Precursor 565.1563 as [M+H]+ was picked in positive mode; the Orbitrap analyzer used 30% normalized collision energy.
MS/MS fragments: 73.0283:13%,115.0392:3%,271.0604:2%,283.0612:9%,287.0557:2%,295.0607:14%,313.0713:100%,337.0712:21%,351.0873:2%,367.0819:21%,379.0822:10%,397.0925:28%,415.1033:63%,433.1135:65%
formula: C26H28O14
smiles: O=c1c(-c2ccc(O)cc2)coc2c(C3OC(CO)C(O)C(OC4OCC(O)C(O)C4O)C3O)c(O)cc(O)c12
